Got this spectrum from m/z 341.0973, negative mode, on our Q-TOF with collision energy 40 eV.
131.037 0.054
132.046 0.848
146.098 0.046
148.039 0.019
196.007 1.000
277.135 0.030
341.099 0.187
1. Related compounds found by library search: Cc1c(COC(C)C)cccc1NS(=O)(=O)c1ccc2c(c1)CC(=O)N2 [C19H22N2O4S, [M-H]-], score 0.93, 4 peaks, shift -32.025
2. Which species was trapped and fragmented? [M-H]-
3. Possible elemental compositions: C18H16ClFN4 (-0.5 ppm), C18H18N2O3S (+2.2 ppm), C21H14F4 (+4.1 ppm), C12H19N6O2PS (+5.2 ppm), C20H19ClO3 (+6.7 ppm); 88 CHNOPSFCl formulas within 10 ppm
4. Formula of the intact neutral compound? C18H18N2O3S
5. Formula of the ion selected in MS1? C18H17N2O3S-
6. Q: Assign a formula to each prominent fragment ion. 196.007 C8H6NO3S-; 146.098 C10H12N-; 132.046 C8H6NO-; 131.037 C8H5NO-
7. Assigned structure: O=C1Cc2cc(S(=O)(=O)Nc3cccc4c3CCCC4)ccc2N1
